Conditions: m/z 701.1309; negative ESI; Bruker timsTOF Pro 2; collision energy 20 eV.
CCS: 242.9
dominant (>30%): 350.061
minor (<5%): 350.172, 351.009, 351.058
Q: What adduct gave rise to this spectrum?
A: [2M-H]-
Q: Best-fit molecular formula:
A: C15H14FN3O4S
